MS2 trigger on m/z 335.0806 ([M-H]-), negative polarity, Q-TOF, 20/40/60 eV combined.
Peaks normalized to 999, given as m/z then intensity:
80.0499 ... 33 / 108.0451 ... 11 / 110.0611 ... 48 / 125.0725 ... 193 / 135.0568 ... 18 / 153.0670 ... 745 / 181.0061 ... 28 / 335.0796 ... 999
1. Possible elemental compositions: C16H17ClN2O4 (+0.6 ppm), C13H18ClFN2O5 (-2.8 ppm), C13H21ClN2O4S (-9.5 ppm); 96 CHNOPSFCl formulas within 10 ppm
2. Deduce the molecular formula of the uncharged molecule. C16H17ClN2O4
3. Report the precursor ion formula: C16H16ClN2O4-
4. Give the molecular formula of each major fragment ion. 153.0670 C7H9N2O2-, 125.0725 C6H9N2O-, 110.0611 C6H8NO-, 80.0499 C5H6N-
5. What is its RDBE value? 9
6. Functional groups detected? carboxylic acid; amide; benzene ring; aryl chloride
7. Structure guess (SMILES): C(=O)(O)CC(NC(=O)c1ncoc1C(C)C)c1ccc(Cl)cc1
8. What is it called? 3-(4-chlorophenyl)-3-{[5-(propan-2-yl)-1,3-oxazol-4-yl]formamido}propanoic acid
